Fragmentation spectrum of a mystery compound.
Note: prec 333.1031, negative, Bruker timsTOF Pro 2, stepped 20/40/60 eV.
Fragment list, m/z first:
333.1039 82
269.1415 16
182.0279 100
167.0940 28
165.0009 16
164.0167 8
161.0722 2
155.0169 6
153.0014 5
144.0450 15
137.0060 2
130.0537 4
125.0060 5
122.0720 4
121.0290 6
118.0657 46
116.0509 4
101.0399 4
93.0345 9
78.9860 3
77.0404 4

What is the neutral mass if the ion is [M-H]-? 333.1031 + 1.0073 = 334.1104 Da.
77 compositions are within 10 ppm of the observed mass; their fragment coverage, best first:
C15H18N4O3S +1.2 ppm, 100%
C12H19FN4O4S -2.2 ppm, 100%
C13H23N2O4PS -3.7 ppm, 100%
Candidate C15H18N4O3S preferred (+1.2 ppm, RDBE 9); candidates such as C12H19FN4O4S achieve the same coverage only with more heteroatom kinds.
Peak-by-peak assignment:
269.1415 C15H17N4O-, loss of sulfur dioxide (O2S)
182.0279 C8H8NO2S-, loss of C7H9N3O
167.0940 C7H11N4O-, loss of C8H6O2S
165.0009 C8H5O2S-, loss of C7H12N4O
164.0167 C8H6NOS-, loss of C7H11N3O2
155.0169 C7H7O2S-, loss of C8H10N4O
153.0014 C7H5O2S-, loss of C8H12N4O
125.0060 C6H5OS-, loss of C9H12N4O2
118.0657 C8H8N-, loss of C7H9N3O3S
Substructures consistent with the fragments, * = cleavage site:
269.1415 *CC(NC(=O)NCc1cnn(C)c1C)c1ccccc1*
182.0279 *NC1CS(=O)(=O)c2ccccc21
167.0940 *NC(=O)NCc1cnn(C)c1C
165.0009 *C1CS(=O)(=O)c2ccccc21
What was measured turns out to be Cc1c(CNC(=O)NC2CS(=O)(=O)c3ccccc32)cnn1C, i.e. C15H18N4O3S.
